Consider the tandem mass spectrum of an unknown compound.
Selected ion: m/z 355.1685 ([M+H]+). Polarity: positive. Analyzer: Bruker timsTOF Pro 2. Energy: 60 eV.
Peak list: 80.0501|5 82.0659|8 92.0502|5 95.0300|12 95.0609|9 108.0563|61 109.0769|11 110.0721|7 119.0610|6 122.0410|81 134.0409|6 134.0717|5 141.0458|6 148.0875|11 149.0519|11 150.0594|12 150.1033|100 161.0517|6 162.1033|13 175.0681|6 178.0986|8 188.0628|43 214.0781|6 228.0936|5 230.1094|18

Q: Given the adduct [M+H]+, what is the neutral mass? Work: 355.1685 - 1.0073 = 354.1612 Da.
Formula: C18H19FN6O, +2.2 ppm, RDBE 12 (one of 61 candidates at 10 ppm).
Fragment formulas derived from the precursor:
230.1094 C13H13FN3+, loss of C5H7N3O
188.0628 C10H7FN3+, loss of C8H13N3O
178.0986 C9H12N3O+, loss of C9H8FN3
161.0517 C9H6FN2+, loss of C9H14N4O
95.0609 C5H7N2+, loss of C13H13FN4O
95.0300 C6H4F+, loss of C12H16N6O
82.0659 C5H8N+, loss of C13H12FN5O
Everything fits Cn1cc(N2CCCC(Nc3cnn(-c4ccccc4F)c3)C2=O)cn1, a C18H19FN6O molecule.
